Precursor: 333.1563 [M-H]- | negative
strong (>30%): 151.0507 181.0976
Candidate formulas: C16H30O3S2 (-0.2 ppm), C14H24F2N4OS (-0.9 ppm), C16H22N4O4 (-1.6 ppm), C11H22F4N4O3 (+2.3 ppm), C15H26O8 (+2.4 ppm); 16 CHNOPSFCl formulas within 5 ppm. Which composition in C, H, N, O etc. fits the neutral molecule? C16H22N4O4. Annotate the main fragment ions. 181.0976 C9H13N2O2-; 151.0507 C7H7N2O2-. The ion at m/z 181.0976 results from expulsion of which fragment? C7H8N2O2. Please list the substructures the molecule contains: ester, amide, methoxy, secondary amine, pyridine. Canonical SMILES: O=C(N)C1(NCC(=O)Nc2cccc(C(=O)OC)n2)CCCCC1. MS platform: Orbitrap ID-X. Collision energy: NCE 20%.
